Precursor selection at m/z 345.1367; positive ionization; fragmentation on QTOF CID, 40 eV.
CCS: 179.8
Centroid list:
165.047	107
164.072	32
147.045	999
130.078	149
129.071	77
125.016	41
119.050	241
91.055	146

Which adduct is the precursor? [M+H]+. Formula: C19H21ClN2O2. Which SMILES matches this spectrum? c1cc(C2CCCN2C(=O)c2cccc(C(N)CO)c2)ccc1Cl. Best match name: 2-amino-2-{3-[2-(4-chlorophenyl)pyrrolidine-1-carbonyl]phenyl}ethan-1-ol.
